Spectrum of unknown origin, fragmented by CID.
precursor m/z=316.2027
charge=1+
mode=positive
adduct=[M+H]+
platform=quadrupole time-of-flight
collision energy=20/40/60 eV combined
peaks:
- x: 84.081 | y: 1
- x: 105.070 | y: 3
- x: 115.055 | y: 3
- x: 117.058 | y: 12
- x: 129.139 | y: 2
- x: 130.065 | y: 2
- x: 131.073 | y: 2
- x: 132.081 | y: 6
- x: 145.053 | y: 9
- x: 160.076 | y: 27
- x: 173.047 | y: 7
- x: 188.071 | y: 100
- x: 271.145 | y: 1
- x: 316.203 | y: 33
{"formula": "C18H25N3O2", "smiles": "CN(C)C1CCN(C(=O)c2ccc3c(c2)C(C)(C)C(=O)N3)CC1"}
